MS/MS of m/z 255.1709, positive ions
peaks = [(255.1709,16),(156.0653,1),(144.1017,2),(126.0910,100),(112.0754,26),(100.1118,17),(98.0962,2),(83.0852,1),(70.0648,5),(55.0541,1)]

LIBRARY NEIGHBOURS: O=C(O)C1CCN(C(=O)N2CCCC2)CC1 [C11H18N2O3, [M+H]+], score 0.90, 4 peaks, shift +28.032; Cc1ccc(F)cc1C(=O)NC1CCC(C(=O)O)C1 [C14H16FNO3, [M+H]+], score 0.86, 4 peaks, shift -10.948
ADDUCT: [M+H]+
FORMULA: C13H22N2O3
FRAGMENTS: 126.0910 C7H12NO+, 112.0754 C6H10NO+, 100.1118 C6H14N+, 70.0648 C4H8N+
SMILES: CC1CCCCN1C(=O)N(CCC(=O)O)C1CC1
INSTRUMENT: Orbitrap ID-X
COLLISION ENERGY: NCE 15%
